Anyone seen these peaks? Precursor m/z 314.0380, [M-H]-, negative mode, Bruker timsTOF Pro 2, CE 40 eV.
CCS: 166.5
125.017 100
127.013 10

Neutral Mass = 315.0444
Formula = C12H14ClN3O3S
Fragments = 125.017 C7H6Cl-
Smiles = CCCn1c(O)nnc1S(=O)(=O)Cc1cccc(Cl)c1
